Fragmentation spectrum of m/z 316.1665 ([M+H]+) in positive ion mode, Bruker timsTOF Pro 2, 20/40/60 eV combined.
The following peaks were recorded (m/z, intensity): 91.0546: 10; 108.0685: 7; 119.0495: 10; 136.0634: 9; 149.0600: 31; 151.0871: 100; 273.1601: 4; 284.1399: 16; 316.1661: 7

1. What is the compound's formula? C17H21N3O3
2. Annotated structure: COC(=O)c1cccc(CNC(=O)c2cc(C(C)C)n(C)n2)c1
